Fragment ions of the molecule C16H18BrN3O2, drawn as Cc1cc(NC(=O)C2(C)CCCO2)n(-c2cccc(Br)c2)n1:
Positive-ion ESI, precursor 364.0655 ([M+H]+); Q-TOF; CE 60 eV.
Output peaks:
85.066,19; 104.050,19; 105.058,8; 131.061,31; 132.069,100; 145.077,9; 155.061,9; 156.069,18; 173.095,8; 183.976,19; 210.987,12; 252.014,26
Ion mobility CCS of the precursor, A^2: 176.8
